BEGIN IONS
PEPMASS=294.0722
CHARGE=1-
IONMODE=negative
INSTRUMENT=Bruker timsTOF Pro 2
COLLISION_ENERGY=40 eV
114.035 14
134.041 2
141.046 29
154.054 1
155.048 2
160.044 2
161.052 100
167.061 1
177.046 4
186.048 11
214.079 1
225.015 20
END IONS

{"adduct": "[M-H]-", "formula": "C13H14FN3O2S", "smiles": "CC1(NS(=O)(=O)c2ccc(-n3cccn3)c(F)c2)CC1"}
